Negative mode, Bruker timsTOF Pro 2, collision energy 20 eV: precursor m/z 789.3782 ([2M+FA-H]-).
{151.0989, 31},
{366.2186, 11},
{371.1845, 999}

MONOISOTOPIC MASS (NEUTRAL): 372.1910
Neutral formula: C18H24N6O3
Structural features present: methoxy, urea, pyridine
Structure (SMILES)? COc1ccc(C2OCCC2NC(=O)Nc2cc(C)nnc2N(C)C)cn1
